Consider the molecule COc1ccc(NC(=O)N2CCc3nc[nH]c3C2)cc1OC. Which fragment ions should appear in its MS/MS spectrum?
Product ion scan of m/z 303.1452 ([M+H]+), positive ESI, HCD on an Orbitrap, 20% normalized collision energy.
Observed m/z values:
strong (>30%): 124.0865 [C6H10N3+] 150.0658 [C7H8N3O+] 303.1453 [C15H19N4O3+]
medium (5-30%): 95.0599 [C5H7N2+] 166.0859
